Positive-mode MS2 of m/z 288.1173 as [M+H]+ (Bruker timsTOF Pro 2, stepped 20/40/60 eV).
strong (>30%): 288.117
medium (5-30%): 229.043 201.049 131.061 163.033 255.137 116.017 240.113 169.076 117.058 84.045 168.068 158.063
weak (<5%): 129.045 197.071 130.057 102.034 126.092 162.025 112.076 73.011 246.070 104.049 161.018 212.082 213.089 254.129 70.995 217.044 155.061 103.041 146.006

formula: C15H17N3OS
groups: lactam; thioether; benzene ring
smiles: CC(C)N1CCC(Sc2nncc3ccccc23)C1=O
